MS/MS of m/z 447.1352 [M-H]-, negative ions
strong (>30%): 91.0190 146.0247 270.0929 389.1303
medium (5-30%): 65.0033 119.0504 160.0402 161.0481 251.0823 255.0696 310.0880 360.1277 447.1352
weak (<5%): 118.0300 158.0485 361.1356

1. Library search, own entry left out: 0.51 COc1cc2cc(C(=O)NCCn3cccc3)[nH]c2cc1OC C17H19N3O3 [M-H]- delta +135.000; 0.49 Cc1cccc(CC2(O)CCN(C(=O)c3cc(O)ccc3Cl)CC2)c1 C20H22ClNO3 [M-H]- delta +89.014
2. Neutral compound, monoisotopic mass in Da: 448.1435
3. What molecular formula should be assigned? C25H21FN2O5
4. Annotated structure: O=C(COc1cccc2c1CCN(Cc1ccc(F)cc1)C2=O)Nc1ccc2c(c1)OCO2
5. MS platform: Orbitrap ID-X, MSn scans merged into one pseudo-MS2
6. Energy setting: stepped or merged NCE 20/30/40/60
